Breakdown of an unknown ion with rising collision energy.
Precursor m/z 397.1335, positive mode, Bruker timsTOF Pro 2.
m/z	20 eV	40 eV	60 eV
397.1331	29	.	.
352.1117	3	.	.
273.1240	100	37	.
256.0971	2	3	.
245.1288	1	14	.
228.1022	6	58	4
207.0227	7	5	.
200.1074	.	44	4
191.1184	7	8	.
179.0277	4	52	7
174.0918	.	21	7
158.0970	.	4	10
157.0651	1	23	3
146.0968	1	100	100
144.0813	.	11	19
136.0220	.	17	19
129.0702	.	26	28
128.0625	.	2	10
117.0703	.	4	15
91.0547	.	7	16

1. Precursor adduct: [M+H]+
2. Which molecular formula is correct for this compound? C20H20N4O3S
3. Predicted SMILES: NC(=O)C1(c2ccccc2)CCN(C(=O)CCc2nc(-c3cccs3)no2)C1
